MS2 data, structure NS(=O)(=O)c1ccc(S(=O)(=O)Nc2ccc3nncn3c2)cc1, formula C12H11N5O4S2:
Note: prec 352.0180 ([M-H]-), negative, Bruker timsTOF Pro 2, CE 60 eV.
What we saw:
large [> 30 %]: 77.9659	119.0366	132.0434	133.0520	142.0666	181.0643	207.0673	208.0740 | medium [5–30 %]: 79.9810	92.0270	93.0344	116.0497	116.0524	118.0298	131.0367	156.0120	167.0623	170.0728	172.0077	197.0835
